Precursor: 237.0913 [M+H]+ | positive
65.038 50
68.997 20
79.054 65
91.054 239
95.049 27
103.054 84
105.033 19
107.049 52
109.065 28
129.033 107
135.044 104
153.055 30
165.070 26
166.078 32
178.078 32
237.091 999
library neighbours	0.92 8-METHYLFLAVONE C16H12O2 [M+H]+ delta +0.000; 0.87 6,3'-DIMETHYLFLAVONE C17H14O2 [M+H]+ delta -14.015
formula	C16H12O2
rdbe	11
class	Flavonoids / Flavones
smiles	Cc1ccc2oc(-c3ccccc3)cc(=O)c2c1
name	6-Methylflavone
instrument	Orbitrap ID-X
collision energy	merged NCE 20/60
